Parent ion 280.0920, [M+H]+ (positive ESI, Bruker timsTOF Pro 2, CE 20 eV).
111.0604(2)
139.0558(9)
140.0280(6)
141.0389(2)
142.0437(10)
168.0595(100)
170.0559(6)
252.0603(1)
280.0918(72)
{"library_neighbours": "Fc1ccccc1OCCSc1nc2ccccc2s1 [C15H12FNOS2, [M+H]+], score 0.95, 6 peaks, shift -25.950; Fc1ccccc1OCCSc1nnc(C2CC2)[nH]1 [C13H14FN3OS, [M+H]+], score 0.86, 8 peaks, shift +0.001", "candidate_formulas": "C15H18ClNS (-0.4 ppm), C5H16ClF2N7S (+1.0 ppm), C13H14FN3OS (+2.0 ppm); 32 CHNOPSFCl formulas within 10 ppm", "formula": "C13H14FN3OS", "fragments": "168.0595 C7H10N3S+; 142.0437 C5H8N3S+; 139.0558 C8H8FO+", "smiles": "c1(OCCSc2nnc(C3CC3)[nH]2)cccc(F)c1"}
